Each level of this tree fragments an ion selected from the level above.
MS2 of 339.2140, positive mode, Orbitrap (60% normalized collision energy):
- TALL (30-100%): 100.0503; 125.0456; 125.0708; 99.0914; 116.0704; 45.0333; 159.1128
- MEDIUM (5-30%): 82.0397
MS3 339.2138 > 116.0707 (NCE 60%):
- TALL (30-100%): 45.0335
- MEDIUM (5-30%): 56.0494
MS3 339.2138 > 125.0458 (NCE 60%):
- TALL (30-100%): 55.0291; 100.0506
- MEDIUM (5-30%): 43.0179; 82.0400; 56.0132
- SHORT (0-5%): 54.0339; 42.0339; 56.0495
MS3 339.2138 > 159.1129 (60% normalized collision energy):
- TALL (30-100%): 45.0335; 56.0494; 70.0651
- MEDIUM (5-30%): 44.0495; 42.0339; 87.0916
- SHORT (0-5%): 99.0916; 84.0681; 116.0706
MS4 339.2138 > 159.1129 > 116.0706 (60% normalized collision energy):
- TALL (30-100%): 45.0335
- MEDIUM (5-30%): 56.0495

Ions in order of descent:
C15H27N6O3+ -(C10H17N5O)-> C5H10NO2+
C15H27N6O3+ -(C11H22N2O2)-> C4H5N4O+
C15H27N6O3+ -(C8H12N4O)-> C7H15N2O2+ -(C2H5N)-> C5H10NO2+
Question: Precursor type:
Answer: [M+H]+
Question: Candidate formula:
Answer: C15H26N6O3
Question: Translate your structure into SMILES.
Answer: COCC(=O)N1CCN(C(=O)NCc2ncnn2C(C)(C)C)CC1
